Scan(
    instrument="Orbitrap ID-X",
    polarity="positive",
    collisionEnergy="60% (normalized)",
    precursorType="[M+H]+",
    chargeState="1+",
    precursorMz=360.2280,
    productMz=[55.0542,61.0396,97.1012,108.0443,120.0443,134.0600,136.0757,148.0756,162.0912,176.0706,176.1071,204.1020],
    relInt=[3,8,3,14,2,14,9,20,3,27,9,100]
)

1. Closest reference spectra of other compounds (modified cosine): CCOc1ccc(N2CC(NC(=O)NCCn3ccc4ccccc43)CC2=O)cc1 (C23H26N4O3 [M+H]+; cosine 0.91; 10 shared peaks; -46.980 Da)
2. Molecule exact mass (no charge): 359.2209
3. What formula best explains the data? C20H29N3O3
4. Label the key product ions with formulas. 204.1020 C12H14NO2+; 176.1071 C11H14NO+; 176.0706 C10H10NO2+; 148.0756 C9H10NO+; 136.0757 C8H10NO+; 134.0600 C8H8NO+; 108.0443 C6H6NO+; 61.0396 CH5N2O+
5. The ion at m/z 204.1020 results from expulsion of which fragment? C8H16N2O
6. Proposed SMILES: CCOc1ccc(N2CC(NC(=O)NC3CCCCC3C)CC2=O)cc1
